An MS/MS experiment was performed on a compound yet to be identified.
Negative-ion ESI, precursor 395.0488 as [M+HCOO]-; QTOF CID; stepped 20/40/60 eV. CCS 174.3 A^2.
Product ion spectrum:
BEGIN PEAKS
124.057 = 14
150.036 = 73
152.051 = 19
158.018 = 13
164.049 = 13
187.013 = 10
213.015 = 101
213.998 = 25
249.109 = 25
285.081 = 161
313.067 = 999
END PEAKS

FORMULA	C13H16ClFN2O4S
SMILES	Cc1cc(S(=O)(=O)N2CCOC(C)C2C(N)=O)c(Cl)cc1F
